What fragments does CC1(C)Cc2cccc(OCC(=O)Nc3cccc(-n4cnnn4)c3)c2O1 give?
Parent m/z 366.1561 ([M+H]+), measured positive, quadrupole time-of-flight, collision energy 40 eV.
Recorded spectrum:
strong (>30%): 131.0610 133.0641 [C9H9O+] 134.0712 135.0447 [C8H7O2+] 146.0720 174.0670
medium (5-30%): 77.0392 [C6H5+] 91.0547 [C7H7+] 92.0503 [C6H6N+] 107.0497 [C7H7O+] 118.0535 119.0589 119.0861 [C9H11+] 149.0606 [C9H9O2+] 164.0838 177.0914 [C11H13O2+]
CCS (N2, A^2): 198.9
